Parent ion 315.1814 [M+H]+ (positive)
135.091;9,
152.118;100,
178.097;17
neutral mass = 314.1743
candidate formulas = C17H22N4O2 (-0.5 ppm), C12H25F3N4S (-3.4 ppm), C11H28Cl2N6 (-3.6 ppm), C16H26O6 (+3.8 ppm), C14H28F2O3S (+4.5 ppm); 16 CHNOPSFCl formulas within 5 ppm
formula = C17H22N4O2
precursor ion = C17H23N4O2+
fragments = 178.097 C9H12N3O+; 152.118 C8H14N3+; 135.091 C8H11N2+
rdbe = 9
smiles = COCc1cccc(NC(=O)N2CCCCC2c2ccn[nH]2)c1
name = N-[3-(methoxymethyl)phenyl]-2-(1H-pyrazol-3-yl)piperidine-1-carboxamide
instrument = Orbitrap ID-X
collision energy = NCE 20
